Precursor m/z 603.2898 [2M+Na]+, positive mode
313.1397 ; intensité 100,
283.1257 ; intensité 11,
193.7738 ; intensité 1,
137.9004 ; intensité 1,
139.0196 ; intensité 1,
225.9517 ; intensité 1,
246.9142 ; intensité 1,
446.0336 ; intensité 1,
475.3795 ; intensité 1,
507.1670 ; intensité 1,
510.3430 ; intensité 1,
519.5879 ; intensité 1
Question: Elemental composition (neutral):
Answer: C13H18N6O2
Question: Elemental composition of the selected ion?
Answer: C26H36N12NaO4+
Question: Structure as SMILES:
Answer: Cc1nn(C)c(C)c1C1OCCC1NC(=O)c1nc[nH]n1
Question: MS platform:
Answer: Bruker timsTOF Pro 2
Question: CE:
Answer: 40 eV
Question: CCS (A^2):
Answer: 233.9
